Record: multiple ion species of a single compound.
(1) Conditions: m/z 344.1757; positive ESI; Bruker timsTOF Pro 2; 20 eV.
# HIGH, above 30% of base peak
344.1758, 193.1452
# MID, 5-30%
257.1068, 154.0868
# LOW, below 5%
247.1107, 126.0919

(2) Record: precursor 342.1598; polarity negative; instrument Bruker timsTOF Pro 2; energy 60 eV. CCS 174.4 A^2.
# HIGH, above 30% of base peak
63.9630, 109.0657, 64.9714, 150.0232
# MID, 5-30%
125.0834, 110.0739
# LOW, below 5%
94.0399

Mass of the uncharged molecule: 343.1684 from 344.1757 as [M+H]+; 343.1671 from 342.1598 as [M-H]-.
1. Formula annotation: C14H25N5O3S
2. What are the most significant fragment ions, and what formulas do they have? from the [M-H]- precursor, 150.0232 C4H8NO3S-, 125.0834 C5H9N4-, 110.0739 C5H8N3-, 64.9714 HO2S-, 63.9630 O2S-
3. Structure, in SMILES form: CCc1nc(CN2CCCC(S(=O)(=O)N3CCOCC3)C2)n[nH]1
